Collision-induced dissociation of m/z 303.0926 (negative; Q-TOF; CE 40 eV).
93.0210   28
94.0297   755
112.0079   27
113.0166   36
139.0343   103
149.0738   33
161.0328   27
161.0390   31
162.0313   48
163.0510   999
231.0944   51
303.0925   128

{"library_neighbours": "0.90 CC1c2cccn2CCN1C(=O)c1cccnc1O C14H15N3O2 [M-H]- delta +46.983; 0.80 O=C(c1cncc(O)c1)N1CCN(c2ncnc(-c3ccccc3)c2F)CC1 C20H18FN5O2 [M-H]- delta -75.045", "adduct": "[M-H]-", "neutral_mass": "304.0994", "formula": "C14H16N4O2S", "rdbe": "9", "smiles": "C1CN(c2nc(C)cs2)CCN1C(=O)c1cc[nH]c(=O)c1"}
